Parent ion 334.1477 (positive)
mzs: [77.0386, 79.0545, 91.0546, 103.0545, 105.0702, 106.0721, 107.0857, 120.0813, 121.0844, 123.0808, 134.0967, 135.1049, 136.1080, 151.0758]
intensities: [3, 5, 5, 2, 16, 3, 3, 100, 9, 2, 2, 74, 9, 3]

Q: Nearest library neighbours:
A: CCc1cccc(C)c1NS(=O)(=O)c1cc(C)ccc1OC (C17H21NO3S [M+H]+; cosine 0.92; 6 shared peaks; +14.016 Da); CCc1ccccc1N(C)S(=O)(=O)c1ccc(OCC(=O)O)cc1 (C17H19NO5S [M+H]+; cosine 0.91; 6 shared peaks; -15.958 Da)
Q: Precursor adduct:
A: [M+H]+
Q: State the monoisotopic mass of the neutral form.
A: 333.1399
Q: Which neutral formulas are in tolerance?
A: C18H23NO3S (+1.7 ppm), C8H21F2N7O3S (+2.9 ppm), C15H21F2NO5 (+4.9 ppm), C10H22ClF2N5O3 (+7.5 ppm), C12H23ClF3N3O2 (-8.0 ppm); 48 CHNOPSFCl formulas within 10 ppm
Q: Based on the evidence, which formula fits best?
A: C18H23NO3S
Q: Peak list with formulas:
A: 135.1049 C9H13N+, 120.0813 C8H10N+, 105.0702 C8H9+
Q: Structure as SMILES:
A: CCc1cccc(C)c1NS(=O)(=O)c1cc(C)c(C)cc1OC
Q: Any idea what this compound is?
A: N-(2-ethyl-6-methylphenyl)-2-methoxy-4,5-dimethylbenzene-1-sulfonamide
Q: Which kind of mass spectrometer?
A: Bruker timsTOF Pro 2
Q: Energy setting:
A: 40 eV
Q: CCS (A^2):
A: 179.9
